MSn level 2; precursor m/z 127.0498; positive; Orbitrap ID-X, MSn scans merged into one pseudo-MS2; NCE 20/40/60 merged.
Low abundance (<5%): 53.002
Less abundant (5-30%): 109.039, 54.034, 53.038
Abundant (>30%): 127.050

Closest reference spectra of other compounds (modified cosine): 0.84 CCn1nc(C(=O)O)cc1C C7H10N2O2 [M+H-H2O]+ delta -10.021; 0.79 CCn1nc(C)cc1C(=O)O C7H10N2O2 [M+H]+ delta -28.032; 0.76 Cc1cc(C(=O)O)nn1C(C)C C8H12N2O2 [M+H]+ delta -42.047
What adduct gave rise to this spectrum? [M+H]+
Possible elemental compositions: C5H6N2O2 (-3.2 ppm)
Which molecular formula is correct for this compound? C5H6N2O2
Structural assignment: C(=O)(O)c1cc(C)[nH]n1
